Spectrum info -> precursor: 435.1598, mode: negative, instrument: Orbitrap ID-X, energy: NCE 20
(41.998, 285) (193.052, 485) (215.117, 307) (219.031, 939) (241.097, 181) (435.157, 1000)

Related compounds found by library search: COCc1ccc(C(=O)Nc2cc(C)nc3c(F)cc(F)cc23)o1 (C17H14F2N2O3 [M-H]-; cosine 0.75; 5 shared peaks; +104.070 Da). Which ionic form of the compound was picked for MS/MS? [M-H]-. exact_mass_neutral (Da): 436.1666. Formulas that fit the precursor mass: C24H25ClN4O2 (+1.1 ppm), C19H26Cl2N8 (+3.0 ppm), C15H31Cl2FN4O5 (+3.5 ppm); 102 CHNOPSFCl formulas within 5 ppm. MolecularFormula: C24H25ClN4O2. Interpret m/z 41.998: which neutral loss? C23H24ClN3O. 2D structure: CC(C)Cn1nc(CC(=O)NCCc2c[nH]c3ccc(Cl)cc23)c2ccccc2c1=O.
